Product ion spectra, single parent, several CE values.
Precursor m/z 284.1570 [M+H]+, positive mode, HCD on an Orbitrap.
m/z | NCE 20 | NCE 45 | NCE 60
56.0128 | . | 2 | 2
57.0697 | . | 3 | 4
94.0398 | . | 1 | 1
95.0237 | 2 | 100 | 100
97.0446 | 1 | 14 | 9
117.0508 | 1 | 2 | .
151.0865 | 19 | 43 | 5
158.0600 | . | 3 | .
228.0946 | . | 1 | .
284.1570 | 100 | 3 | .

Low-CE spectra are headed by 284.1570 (C14H20F2N3O+); high-CE spectra are headed by 95.0237 (C4H3N2O+).
Which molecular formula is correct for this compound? C14H19F2N3O
2D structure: CC(C)Cn1cc(C(=O)N2CC3(C2)CC(F)(F)C3)cn1
